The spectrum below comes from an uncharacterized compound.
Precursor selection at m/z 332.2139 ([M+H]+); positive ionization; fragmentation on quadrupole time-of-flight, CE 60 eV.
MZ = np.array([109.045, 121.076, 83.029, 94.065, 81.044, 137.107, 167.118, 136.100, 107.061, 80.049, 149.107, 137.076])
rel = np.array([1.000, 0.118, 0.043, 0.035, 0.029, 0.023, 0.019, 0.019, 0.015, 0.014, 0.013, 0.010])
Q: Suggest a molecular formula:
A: C19H26FN3O
Q: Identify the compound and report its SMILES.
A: C(c1ccc(F)cc1)C(C)NCC1CCOC1c1ccnn1CC
